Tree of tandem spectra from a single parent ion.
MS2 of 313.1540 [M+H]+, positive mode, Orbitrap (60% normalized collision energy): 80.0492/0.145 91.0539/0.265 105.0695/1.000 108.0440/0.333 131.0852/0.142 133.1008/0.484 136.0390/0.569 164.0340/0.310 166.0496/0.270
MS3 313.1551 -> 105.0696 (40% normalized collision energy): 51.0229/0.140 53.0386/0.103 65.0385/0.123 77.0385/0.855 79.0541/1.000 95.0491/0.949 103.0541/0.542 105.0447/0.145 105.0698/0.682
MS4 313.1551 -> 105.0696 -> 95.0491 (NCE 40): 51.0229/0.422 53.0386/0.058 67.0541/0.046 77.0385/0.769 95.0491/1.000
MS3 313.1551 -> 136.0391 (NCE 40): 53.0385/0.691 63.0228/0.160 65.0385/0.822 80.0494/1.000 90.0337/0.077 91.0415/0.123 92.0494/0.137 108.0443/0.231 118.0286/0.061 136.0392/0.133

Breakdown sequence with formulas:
C18H21N2O3+ -(C10H12N2O3)-> C8H9+
C18H21N2O3+ -(C11H15NO)-> C7H6NO2+
Which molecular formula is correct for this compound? C18H20N2O3. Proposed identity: 6-methyl-5-({[4-(propan-2-yl)phenyl]methyl}carbamoyl)pyridine-3-carboxylic acid. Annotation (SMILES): Cc1ncc(C(=O)O)cc1C(=O)NCc1ccc(C(C)C)cc1.
